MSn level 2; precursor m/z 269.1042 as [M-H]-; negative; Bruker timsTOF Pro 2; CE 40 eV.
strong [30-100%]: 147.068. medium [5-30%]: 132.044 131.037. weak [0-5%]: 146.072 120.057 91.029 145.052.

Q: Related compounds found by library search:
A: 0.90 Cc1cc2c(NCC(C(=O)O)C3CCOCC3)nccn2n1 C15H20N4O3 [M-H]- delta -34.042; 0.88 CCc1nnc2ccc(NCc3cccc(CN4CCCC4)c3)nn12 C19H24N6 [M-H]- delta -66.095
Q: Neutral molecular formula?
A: C14H14N4O2
Q: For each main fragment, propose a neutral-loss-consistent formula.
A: 147.068 C7H7N4-; 131.037 C6H3N4-
Q: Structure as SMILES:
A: Cc1cc(C(=O)N=c2ccnc3n(C)[nH]cc2-3)c(C)o1
Q: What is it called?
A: 2,5-dimethyl-N-{1-methyl-1H,2H,4H-pyrazolo[3,4-b]pyridin-4-ylidene}furan-3-carboxamide
